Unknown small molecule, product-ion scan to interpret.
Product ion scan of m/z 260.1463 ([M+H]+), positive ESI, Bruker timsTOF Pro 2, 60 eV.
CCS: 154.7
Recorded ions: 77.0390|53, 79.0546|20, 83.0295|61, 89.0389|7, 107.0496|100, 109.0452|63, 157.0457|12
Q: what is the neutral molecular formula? C13H19F2NO2
Can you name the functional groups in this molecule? alcohol; tertiary amine; benzene ring
What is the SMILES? c1cc(CN(CCO)C(C)C)cc(OC(F)F)c1
